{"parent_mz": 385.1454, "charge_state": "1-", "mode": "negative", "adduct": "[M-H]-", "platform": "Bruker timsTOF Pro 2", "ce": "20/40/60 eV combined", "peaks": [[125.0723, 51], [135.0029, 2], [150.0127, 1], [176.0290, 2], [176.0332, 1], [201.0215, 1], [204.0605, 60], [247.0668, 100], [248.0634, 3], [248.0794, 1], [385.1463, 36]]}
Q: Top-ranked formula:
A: C18H22N6O2S
Q: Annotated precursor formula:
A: C18H21N6O2S-
Q: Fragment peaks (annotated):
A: 247.0668 C11H11N4OS-, 204.0605 C10H10N3S-, 125.0723 C6H9N2O-
Q: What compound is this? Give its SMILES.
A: CC(C)c1noc(CCNC(=O)C2CCCN2c2ncnc3sccc23)n1
